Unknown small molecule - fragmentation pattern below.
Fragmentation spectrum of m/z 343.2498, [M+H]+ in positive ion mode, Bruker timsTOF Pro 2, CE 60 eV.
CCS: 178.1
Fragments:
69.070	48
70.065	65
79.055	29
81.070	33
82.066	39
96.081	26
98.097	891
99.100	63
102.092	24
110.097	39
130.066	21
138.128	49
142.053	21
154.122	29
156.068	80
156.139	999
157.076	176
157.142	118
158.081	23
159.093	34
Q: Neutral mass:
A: 342.2420
Q: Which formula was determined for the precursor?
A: C20H31N4O+
Q: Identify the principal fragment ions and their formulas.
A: 157.076 C10H9N2+; 156.139 C9H18NO+; 156.068 C10H8N2+; 98.097 C6H12N+; 70.065 C4H8N+
Q: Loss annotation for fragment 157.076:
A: C10H22N2O
Q: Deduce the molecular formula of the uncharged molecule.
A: C20H30N4O
Q: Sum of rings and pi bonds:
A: 8
Q: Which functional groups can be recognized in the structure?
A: alcohol, tertiary amine, benzene ring, piperidine
Q: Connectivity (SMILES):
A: C1CC(CN(C)Cc2nc3ccccc3nc2C)CCN1CC(C)O
